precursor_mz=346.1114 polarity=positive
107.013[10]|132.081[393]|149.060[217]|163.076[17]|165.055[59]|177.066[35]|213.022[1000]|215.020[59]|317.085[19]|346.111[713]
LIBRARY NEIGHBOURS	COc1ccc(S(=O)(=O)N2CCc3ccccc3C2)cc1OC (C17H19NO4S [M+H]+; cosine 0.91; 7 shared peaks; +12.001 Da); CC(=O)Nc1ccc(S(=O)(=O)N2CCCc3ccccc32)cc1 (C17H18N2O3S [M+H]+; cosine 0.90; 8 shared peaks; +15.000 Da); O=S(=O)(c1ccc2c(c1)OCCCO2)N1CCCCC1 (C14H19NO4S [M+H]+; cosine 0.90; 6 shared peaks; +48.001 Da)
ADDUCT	[M+H]+
FORMULA	C18H19NO4S
SMILES	O=S(=O)(c1ccc2c(c1)OCCCO2)N1CCc2ccccc2C1
INSTRUMENT	Bruker timsTOF Pro 2
COLLISION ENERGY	20 eV
CCS	178.5
